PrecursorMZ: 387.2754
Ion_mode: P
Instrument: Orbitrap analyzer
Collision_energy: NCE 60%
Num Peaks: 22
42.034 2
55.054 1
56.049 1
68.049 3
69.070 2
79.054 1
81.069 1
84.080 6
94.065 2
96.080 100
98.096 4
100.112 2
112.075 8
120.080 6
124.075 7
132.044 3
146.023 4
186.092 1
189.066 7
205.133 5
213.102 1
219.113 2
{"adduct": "[M+H]+", "formula": "C22H34N4O2", "rdbe": "8", "smiles": "CCN(CC)C(=O)c1cccc(NC(=O)CN2CCCC(N3CCCC3)C2)c1"}
